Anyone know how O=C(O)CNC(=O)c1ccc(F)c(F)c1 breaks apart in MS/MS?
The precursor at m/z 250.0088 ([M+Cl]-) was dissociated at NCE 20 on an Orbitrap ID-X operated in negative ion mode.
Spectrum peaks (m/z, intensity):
strong (>30%): 214.032 [C9H6F2NO3-]
medium (5-30%): 113.021 [C6H3F2-] 170.042 [C8H6F2NO-]
